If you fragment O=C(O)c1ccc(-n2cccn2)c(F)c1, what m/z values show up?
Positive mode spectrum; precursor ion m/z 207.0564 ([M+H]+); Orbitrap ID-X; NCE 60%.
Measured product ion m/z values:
83.0288=90
89.0382=71
109.0444=100
113.0393=15
114.0334=15
116.0491=74
123.0349=15
132.0440=26
134.0397=20
134.0596=25
135.0475=25
142.0522=15
